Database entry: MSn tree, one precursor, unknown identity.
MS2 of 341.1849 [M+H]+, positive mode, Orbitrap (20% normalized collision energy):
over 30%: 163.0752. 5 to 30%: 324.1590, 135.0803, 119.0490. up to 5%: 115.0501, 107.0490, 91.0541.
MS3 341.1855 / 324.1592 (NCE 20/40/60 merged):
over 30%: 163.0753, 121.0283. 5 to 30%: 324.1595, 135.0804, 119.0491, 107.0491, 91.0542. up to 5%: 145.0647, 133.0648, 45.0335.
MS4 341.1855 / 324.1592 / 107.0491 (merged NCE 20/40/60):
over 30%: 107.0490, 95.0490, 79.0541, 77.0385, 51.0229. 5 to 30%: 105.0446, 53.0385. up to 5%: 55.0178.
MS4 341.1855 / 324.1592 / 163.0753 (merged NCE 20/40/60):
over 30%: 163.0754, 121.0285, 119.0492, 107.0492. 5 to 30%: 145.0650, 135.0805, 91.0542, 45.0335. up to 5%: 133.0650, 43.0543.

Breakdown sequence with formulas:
C20H25N2O3+, minus H3N gives C20H22NO3+, minus C13H15NO2 gives C7H7O+
C20H25N2O3+, minus H3N gives C20H22NO3+, minus C10H11NO gives C10H11O2+
Question: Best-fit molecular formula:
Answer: C20H24N2O3
Question: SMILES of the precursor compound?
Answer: CCCOc1ccccc1C(=O)N(CCC(N)=O)Cc1ccccc1
